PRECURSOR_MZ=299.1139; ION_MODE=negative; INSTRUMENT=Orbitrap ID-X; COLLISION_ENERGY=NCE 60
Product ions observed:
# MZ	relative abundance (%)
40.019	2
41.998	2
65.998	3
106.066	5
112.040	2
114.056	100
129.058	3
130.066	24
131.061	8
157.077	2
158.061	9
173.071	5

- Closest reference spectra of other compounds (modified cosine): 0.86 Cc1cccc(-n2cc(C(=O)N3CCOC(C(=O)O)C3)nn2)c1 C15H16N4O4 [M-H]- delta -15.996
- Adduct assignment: [M-H]-
- Monoisotopic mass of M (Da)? 300.1222
- Possible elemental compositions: C11H20F3N2O2P (-0.9 ppm), C12H22F2O4S (+1.6 ppm), C11H21FO8 (-2.9 ppm), C15H16N4O3 (-3.5 ppm), C7H18ClFN8O2 (-4.5 ppm); 19 CHNOPSFCl formulas within 5 ppm
- From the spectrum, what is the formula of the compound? C15H16N4O3
- Interpreted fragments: 114.056 C5H8NO2-
- Which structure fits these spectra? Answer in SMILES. c1(C)cccc(-n2cc(C(=O)N3CCC(C(=O)O)C3)nn2)c1
